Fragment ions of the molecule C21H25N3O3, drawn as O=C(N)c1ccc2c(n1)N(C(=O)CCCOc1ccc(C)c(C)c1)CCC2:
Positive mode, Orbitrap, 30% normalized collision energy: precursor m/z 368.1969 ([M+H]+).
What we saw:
M/Z I(rel) annotation
69.033 3 C4H5O+
135.080 3 C9H11O+
151.086 5 C8H11N2O+
159.042 4
168.077 8
173.096 10 C12H13O+
178.097 100 C9H12N3O+
179.082 30
191.107 10 C12H15O2+
201.102 5 C12H13N2O+
223.063 4
246.124 60 C13H16N3O2+
